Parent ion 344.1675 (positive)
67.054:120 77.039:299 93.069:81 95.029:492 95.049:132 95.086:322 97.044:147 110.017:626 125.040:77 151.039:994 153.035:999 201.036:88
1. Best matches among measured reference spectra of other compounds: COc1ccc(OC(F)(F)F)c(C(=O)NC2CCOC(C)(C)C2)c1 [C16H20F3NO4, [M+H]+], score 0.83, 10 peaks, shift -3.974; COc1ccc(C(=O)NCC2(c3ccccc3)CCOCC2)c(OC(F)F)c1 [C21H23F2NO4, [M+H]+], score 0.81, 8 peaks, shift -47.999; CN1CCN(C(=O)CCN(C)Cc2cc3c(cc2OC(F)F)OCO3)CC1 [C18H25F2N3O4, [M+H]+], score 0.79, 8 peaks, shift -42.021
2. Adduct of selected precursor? [M+H]+
3. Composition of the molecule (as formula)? C17H23F2NO4
4. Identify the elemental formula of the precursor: C17H24F2NO4+
5. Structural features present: amide; methoxy; benzene ring
6. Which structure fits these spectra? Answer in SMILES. COc1ccc(C(=O)NCC2(OC)CCCCC2)c(OC(F)F)c1
7. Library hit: 2-(difluoromethoxy)-4-methoxy-N-[(1-methoxycyclohexyl)methyl]benzamide
8. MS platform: Bruker timsTOF Pro 2
9. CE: 60 eV
10. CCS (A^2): 176.0
